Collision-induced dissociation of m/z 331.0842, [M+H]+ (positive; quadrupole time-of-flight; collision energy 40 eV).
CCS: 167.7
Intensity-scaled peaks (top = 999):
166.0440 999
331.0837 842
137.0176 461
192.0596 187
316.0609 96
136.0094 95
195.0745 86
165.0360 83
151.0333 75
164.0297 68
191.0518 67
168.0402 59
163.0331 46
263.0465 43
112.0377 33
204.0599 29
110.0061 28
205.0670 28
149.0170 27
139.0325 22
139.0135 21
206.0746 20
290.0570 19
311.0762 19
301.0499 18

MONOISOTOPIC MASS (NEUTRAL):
330.0762
Precursor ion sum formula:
C13H14F3N4OS+
What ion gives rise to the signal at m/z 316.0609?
C12H11F3N4OS+
Give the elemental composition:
C13H13F3N4OS
Compound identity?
3-[methyl({thieno[3,2-d]pyrimidin-4-yl})amino]-1-(2,2,2-trifluoroethyl)pyrrolidin-2-one
Translate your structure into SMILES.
CN(c1ncnc2ccsc12)C1CCN(CC(F)(F)F)C1=O
